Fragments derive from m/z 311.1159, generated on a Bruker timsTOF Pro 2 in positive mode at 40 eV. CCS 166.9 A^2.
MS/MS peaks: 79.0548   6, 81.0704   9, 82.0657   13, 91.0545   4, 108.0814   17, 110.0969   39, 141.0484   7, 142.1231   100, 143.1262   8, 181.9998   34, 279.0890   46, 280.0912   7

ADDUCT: [M+H]+
NEUTRAL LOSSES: CH4O (methanol) to 279.0890
FORMULA: C11H17F3N4OS
SMILES: COCC1(CNc2nnc(C(F)(F)F)s2)CCNCC1
NAME: N-{[4-(methoxymethyl)piperidin-4-yl]methyl}-5-(trifluoromethyl)-1,3,4-thiadiazol-2-amine
